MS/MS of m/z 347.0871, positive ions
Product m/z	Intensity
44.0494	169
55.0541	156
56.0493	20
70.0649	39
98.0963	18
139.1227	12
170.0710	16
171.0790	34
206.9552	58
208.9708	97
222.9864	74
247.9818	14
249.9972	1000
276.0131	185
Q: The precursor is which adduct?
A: [M+H]+
Q: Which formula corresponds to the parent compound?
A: C16H19BrN4
Q: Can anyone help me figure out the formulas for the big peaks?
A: 276.0131 C12H11BrN3+, 249.9972 C10H9BrN3+, 44.0494 C2H6N+
Q: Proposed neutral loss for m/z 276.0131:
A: C4H9N
Q: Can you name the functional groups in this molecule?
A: tertiary amine, benzene ring, piperazine, pyrimidine, aryl bromide
Q: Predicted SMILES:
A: c1(N2CCN(C3CCC3)CC2)ncnc2ccc(Br)cc12
Q: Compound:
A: 6-bromo-4-(4-cyclobutylpiperazin-1-yl)quinazoline
Q: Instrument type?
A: Orbitrap ID-X
Q: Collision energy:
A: NCE 60%
